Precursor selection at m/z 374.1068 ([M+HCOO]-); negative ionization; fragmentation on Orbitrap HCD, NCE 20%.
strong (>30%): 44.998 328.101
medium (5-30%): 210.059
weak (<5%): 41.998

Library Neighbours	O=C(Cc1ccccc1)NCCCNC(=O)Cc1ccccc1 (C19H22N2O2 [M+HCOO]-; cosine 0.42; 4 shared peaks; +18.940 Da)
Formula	C18H19NO3S
Precursor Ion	C19H20NO5S-
Neutral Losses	CH2O2 (formic acid from the adduct) to 328.101
Diagnostic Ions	41.998 = cyanate
Smiles	O=C(NCCC(CCO)c1cccs1)c1cc2ccccc2o1
